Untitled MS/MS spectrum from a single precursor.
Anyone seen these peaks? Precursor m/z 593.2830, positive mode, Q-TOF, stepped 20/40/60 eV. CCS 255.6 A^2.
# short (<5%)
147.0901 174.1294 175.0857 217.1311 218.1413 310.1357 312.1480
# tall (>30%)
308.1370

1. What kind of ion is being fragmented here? [2M+Na]+
2. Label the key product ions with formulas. 308.1370 C16H19N3NaO2+
3. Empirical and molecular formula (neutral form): C16H19N3O2
4. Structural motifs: amide, aniline nitrogen, benzene ring, piperazine
5. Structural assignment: CCC1CN(c2ccccc2)CCN1C(=O)c1ccon1
